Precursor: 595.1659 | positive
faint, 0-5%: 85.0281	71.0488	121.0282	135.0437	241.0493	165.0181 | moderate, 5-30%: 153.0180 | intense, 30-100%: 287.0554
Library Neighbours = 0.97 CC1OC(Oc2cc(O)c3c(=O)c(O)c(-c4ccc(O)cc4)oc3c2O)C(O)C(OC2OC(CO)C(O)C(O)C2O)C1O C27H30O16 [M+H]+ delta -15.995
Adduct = [M+H]+
Neutral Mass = 594.1585
Candidate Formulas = C27H30O15 (+0.3 ppm), C23H26ClF2N10O3P (+0.5 ppm), C38H24F2N2OS (+1.5 ppm), C16H38Cl2FN6O8PS (+2.6 ppm), C21H32F2O17 (-3.6 ppm); 446 CHNOPSFCl formulas within 5 ppm
Formula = C27H30O15
Instrument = Orbitrap ID-X
Collision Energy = NCE 60
